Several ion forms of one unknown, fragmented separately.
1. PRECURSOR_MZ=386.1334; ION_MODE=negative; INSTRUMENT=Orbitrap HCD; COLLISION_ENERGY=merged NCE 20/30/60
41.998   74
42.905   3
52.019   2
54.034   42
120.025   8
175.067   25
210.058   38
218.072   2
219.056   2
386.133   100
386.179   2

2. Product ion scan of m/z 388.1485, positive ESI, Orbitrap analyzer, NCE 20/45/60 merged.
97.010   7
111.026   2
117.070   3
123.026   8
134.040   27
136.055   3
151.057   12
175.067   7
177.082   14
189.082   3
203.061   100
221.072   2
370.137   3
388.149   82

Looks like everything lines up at 387.1407 from 386.1334 as [M-H]-, 387.1412 from 388.1485 as [M+H]+ neutral.
Q: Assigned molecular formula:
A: C20H22FN3O2S
Q: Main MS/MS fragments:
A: from the [M+H]+ precursor, 203.061 C11H8FN2O+, 177.082 C10H10FN2+, 151.057 C9H11S+, 123.026 C7H7S+, 97.010 C5H5S+
Q: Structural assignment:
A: Cn1nc(-c2ccc(F)cc2)cc1C(=O)NCCC(CCO)c1cccs1
